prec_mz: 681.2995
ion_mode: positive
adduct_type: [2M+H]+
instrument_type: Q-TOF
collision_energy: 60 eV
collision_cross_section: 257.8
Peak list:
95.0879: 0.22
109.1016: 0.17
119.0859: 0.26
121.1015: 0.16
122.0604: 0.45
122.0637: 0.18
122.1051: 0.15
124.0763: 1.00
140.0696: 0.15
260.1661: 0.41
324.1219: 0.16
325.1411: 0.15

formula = C16H24N2O4S
name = 3-cyclohexyl-N-(2-methoxy-5-sulfamoylphenyl)propanamide
smiles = COc1ccc(S(N)(=O)=O)cc1NC(=O)CCC1CCCCC1
